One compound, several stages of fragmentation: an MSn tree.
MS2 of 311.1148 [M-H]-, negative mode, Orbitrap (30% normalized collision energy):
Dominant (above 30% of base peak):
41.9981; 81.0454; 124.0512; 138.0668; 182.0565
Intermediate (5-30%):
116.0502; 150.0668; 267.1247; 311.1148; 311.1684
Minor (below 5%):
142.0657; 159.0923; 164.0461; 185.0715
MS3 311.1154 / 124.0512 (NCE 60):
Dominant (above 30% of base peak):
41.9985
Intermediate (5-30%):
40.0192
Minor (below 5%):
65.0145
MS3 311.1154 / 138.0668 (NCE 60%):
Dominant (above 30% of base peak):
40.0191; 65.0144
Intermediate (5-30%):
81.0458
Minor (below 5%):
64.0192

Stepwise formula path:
C16H15N4O3-, minus C11H9NO2 gives C5H6N3O-
C16H15N4O3-, minus C10H7NO2 gives C6H8N3O-
{"formula": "C16H16N4O3", "smiles": "Cc1cc(C(=O)NC(Cc2c[nH]c3ccccc23)C(=O)O)n[nH]1"}
